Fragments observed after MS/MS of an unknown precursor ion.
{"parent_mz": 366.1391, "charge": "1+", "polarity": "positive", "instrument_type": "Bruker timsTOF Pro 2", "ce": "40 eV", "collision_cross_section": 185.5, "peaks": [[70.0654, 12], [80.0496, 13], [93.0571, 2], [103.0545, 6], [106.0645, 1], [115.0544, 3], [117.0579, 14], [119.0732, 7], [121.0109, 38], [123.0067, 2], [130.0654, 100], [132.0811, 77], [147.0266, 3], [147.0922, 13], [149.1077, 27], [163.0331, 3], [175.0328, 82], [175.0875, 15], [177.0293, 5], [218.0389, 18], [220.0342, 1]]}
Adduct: [M+H]+
Neutral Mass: 365.1310
Precursor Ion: C19H20N5OS+
Diagnostic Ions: 70.0654 = pyrrolinium (proline/pyrrolidine immonium)
Formula: C19H19N5OS
Smiles: O=C(NCc1nnc(-c2ccccc2)s1)N1CCCC1c1ccncc1
